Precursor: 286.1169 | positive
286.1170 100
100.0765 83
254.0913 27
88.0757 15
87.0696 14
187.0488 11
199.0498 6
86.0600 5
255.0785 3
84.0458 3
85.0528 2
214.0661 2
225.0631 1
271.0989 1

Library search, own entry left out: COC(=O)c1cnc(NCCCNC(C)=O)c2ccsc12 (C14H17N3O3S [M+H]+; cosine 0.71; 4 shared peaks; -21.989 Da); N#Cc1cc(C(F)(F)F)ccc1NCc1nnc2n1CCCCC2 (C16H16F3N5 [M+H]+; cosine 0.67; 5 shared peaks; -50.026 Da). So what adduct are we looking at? [M+H-CH3OH]+. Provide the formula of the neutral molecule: C14H18F3N3O2. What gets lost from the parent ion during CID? CH5N (methylamine) to 255.0785, CH4O (methanol) to 254.0913. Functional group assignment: methoxy; tertiary amine; benzene ring; imidazole; trifluoromethyl. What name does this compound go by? (2,2-dimethoxyethyl)(methyl){[5-(trifluoromethyl)-1H-1,3-benzodiazol-2-yl]methyl}amine. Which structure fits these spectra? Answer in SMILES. COC(CN(C)Cc1nc2cc(C(F)(F)F)ccc2[nH]1)OC. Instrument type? Bruker timsTOF Pro 2. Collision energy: 20 eV. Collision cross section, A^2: 169.4.
